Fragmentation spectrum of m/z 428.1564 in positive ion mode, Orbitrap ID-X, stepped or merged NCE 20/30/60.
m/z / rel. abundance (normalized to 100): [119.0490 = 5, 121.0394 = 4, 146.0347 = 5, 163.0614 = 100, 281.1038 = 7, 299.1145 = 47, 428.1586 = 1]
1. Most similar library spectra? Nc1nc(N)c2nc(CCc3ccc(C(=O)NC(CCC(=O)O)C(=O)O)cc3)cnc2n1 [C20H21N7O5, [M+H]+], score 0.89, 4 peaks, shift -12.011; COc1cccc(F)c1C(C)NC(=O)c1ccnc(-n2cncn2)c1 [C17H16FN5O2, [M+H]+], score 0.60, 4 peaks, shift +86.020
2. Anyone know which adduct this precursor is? [M+H]+
3. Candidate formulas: C20H21N5O6 (-0.1 ppm), C13H27ClN7O5P (-2.0 ppm), C14H27Cl2N7O4 (-2.4 ppm), C16H28F2N3O4PS (-3.5 ppm), C18H26ClF4N3S (+4.5 ppm); 86 CHNOPSFCl formulas within 5 ppm
4. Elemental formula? C20H21N5O6
5. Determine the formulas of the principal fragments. 281.1038 C15H13N4O2+, 163.0614 C7H7N4O+, 146.0347 C7H4N3O+, 119.0490 C8H7O+
6. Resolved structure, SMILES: Nc1nc(=O)c2c(CCc3ccc(C(=O)NC(CCC(=O)O)C(=O)O)cc3)c[nH]c2[nH]1
